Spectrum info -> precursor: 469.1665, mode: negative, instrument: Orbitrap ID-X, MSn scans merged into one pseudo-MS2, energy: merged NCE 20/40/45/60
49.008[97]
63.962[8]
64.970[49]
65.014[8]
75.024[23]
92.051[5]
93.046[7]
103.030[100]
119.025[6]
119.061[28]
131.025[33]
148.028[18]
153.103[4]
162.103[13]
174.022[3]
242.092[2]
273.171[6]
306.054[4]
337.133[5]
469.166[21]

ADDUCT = [M-H]-
FORMULA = C22H26N6O4S
SMILES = O=C(C1CCN(S(=O)(=O)c2ccc(-c3ccn[nH]3)o2)CC1)N1CCN(c2ccccn2)CC1
NAME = 1-(1-{[5-(1H-PYRAZOL-5-YL)FURAN-2-YL]SULFONYL}PIPERIDINE-4-CARBONYL)-4-(PYRIDIN-2-YL)PIPERAZINE
